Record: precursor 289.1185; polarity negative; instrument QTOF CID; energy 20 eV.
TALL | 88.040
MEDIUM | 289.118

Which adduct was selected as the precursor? [M-H]-
What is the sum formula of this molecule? C15H18N2O4
Write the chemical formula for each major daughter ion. 88.040 C3H6NO2-
What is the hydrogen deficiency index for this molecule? 8
Which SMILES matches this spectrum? CC(NC(=O)Cc1ccc(N2CCCC2=O)cc1)C(=O)O
Identified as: (2S)-2-{2-[4-(2-oxopyrrolidin-1-yl)phenyl]acetamido}propanoic acid
